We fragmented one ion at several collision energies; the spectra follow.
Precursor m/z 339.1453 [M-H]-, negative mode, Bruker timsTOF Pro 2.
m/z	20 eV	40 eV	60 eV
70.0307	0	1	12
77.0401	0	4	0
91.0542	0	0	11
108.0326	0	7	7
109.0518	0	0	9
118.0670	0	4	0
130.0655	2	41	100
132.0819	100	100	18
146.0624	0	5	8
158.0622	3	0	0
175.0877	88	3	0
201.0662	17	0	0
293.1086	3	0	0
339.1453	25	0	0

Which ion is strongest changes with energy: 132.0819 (C9H10N-) at the low end, 130.0655 (C9H8N-) at the high end.
Question: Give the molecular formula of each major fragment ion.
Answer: 201.0662 C11H9N2O2-, 175.0877 C10H11N2O-, 132.0819 C9H10N-, 130.0655 C9H8N-, 91.0542 C7H7-, 70.0307 C3H4NO-
Question: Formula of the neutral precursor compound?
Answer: C18H20N4O3
Question: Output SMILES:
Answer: CCOc1ncccc1NC(=O)N1CC(=O)NCC1c1ccccc1
